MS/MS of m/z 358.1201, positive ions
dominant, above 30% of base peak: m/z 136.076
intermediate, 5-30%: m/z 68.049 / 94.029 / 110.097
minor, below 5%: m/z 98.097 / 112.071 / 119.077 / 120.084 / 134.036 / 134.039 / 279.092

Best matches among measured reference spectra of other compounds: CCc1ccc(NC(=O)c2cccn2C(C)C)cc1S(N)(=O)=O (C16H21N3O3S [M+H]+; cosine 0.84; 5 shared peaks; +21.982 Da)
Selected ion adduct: [M+Na]+
Give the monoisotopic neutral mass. 335.1304
Candidate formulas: C16H21N3O3S (+1.5 ppm), C14H23FNO5P (+3.3 ppm), C10H21ClF3N5O2 (-8.1 ppm); 58 CHNOPSFCl formulas within 10 ppm
Molecular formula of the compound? C16H21N3O3S
Main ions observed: 136.076 C8H10NO+, 110.097 C7H12N+, 94.029 C5H4NO+
Structural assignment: CC(C)n1cccc1C(=O)NCc1ccc(CS(N)(=O)=O)cc1
What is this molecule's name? 1-(propan-2-yl)-N-{[4-(sulfamoylmethyl)phenyl]methyl}-1H-pyrrole-2-carboxamide
MS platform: Bruker timsTOF Pro 2
Energy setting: 40 eV
Collision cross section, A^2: 181.4
